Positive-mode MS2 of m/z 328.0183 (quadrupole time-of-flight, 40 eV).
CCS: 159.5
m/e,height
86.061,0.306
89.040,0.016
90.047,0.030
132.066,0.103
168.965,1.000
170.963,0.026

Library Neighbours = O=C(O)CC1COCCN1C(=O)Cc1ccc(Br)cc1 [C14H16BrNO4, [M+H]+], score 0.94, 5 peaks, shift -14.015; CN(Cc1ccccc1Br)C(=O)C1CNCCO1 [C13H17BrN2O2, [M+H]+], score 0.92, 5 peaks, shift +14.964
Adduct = [M+H]+
Formula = C13H14BrNO4
Name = 4-[2-(2-bromophenyl)acetyl]morpholine-3-carboxylic acid
Smiles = O=C(O)C1COCCN1C(=O)Cc1ccccc1Br
